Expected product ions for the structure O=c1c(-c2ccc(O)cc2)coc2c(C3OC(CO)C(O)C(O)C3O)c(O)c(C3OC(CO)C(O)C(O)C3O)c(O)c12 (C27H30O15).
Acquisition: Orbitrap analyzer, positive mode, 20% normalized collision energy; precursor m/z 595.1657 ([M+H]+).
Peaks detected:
355.0811 23 C19H15O7+
379.0816 26 C21H15O7+
409.0925 27 C22H17O8+
421.0919 12 C23H17O8+
427.1034 26 C22H19O9+
439.1025 16 C23H19O9+
457.1131 100 C23H21O10+
475.1232 17 C23H23O11+
481.1128 21 C25H21O10+
511.1237 13 C26H23O11+
523.1241 15 C27H23O11+
541.1340 12 C27H25O12+
